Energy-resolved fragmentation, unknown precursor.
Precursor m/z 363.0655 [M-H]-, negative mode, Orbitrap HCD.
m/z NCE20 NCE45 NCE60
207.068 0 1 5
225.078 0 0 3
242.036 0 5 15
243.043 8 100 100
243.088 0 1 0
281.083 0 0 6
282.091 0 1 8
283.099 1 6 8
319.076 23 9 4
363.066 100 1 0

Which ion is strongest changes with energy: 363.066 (C19H12ClN4O2-) at the low end, 243.043 (C12H8ClN4-) at the high end.
{"fragments": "319.076 C18H12ClN4-, 243.043 C12H8ClN4-", "formula": "C19H13ClN4O2", "smiles": "C(=O)(O)c1cccc(Nc2c(-c3cccc(Cl)c3)nc3cnccn23)c1", "name": "3-{[2-(3-chlorophenyl)imidazo[1,2-a]pyrazin-3-yl]amino}benzoic acid"}
